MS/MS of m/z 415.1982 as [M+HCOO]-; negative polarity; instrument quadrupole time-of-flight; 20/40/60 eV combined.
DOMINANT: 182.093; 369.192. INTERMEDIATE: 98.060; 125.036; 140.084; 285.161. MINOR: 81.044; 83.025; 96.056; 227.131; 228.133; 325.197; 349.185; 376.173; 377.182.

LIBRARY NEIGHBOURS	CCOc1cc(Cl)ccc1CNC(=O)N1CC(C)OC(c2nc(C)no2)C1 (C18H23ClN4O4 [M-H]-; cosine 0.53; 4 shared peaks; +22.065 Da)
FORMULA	C20H26N4O3
RDBE	10
SMILES	Cc1nnc(C2CN(C(=O)NC3CC(c4ccccc4C)C3)CC(C)O2)o1
